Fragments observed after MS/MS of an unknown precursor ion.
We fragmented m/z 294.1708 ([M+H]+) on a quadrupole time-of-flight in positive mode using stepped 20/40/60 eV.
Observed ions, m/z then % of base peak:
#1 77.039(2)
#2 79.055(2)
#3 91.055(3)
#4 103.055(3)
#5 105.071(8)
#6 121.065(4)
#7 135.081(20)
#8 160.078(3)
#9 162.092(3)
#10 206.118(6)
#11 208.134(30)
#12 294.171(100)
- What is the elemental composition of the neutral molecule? C16H23NO4
- Putative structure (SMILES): COc1cccc(C2CN(CC3(CO)COC3)CCO2)c1
